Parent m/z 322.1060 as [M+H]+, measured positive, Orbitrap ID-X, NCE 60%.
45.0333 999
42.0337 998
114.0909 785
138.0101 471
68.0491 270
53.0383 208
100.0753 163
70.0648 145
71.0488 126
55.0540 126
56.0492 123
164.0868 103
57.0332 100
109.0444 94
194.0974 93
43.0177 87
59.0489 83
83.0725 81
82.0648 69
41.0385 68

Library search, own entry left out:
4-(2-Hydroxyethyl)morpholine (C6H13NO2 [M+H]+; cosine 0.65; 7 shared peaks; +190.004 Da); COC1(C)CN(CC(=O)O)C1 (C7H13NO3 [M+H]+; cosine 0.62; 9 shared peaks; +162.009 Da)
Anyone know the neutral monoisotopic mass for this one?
321.0993
Formula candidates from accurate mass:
C10H21ClFNO7 (-1.0 ppm), C9H21F2N3O3S2 (-1.6 ppm), C14H16ClN5O2 (-1.6 ppm), C12H20FN3O2S2 (+2.0 ppm), C11H19N3O6S (-2.3 ppm); 35 CHNOPSFCl formulas within 5 ppm
Formula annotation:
C14H16ClN5O2
Assigned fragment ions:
114.0909 C6H12NO+; 45.0333 C2H5O+; 42.0337 C2H4N+
Detected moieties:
amide, methoxy, benzene ring, aryl chloride
Deduced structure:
COC1(C)CN(C(=O)Cn2nnc(-c3ccc(Cl)cc3)n2)C1
